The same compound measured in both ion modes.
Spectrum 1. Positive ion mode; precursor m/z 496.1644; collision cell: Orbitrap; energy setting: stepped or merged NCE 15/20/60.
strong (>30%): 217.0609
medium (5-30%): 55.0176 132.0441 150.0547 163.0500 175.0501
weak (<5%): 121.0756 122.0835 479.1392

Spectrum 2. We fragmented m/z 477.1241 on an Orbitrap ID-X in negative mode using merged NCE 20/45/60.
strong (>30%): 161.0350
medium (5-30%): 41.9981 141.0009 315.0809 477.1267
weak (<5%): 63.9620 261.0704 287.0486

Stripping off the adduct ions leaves 478.1306 from 496.1644 as [M+NH4]+; 478.1314 from 477.1241 as [M-H]-.
Formula: C24H22N4O5S
Fragments: from the [M+NH4]+ precursor, 217.0609 C11H9N2O3+; 175.0501 C9H7N2O2+; 163.0500 C8H7N2O2+; 132.0441 C8H6NO+; 55.0176 C3H3O+
Smiles: Cc1ccc(NC(=O)CCn2c(=O)[nH]c(=O)c3ccccc32)cc1NS(=O)(=O)c1ccccc1
